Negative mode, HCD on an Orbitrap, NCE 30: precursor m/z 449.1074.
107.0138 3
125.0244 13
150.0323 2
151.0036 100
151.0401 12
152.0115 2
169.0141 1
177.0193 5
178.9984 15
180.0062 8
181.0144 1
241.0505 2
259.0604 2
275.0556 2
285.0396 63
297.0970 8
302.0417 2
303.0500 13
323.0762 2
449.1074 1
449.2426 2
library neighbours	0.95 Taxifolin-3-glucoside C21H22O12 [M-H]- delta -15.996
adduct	[M-H]-
neutral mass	450.1162
formula	C21H22O11
fragments	285.0396 C15H9O6-; 178.9984 C8H3O5-; 151.0036 C7H3O4-
np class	Shikimates and Phenylpropanoids; Flavonoids; Dihydroflavonols
groups	ketone; phenol; alcohol; glycoside; benzene ring
smiles	CC1OC(OC2C(=O)c3c(O)cc(O)cc3OC2c2ccc(O)c(O)c2)C(O)C(O)C1O
name	Astilbin
reported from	Smilax glabra, Vitis vinifera, Hypericum perforatum and others
